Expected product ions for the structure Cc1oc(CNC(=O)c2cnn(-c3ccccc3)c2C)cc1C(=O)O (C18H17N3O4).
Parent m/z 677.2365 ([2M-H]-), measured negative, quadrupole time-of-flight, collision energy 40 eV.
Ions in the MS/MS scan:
mz,intensity,formula
136.040,9,C7H6NO2-
157.077,14,C10H9N2-
177.066,2,
200.082,6,C11H10N3O-
201.067,18,C11H9N2O2-
294.124,21,C17H16N3O2-
338.114,100,C18H16N3O4-
CCS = 261.3
